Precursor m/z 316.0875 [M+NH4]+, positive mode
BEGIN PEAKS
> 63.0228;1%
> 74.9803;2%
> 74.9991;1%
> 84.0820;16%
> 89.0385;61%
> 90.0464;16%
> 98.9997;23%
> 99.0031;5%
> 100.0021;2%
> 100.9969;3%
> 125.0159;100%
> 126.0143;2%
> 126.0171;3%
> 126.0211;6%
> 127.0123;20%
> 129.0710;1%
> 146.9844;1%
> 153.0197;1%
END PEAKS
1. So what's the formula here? C13H15ClN2O2S
2. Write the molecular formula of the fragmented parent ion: C13H19ClN3O2S+
3. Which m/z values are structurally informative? 125.0159 = chlorobenzyl
4. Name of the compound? 2-chloro-N-(1-cyanocyclobutyl)-N,5-dimethylbenzene-1-sulfonamide
5. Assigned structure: Cc1ccc(Cl)c(S(=O)(=O)N(C)C2(C#N)CCC2)c1
6. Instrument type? Bruker timsTOF Pro 2
7. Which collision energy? 60 eV
8. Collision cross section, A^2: 171.8
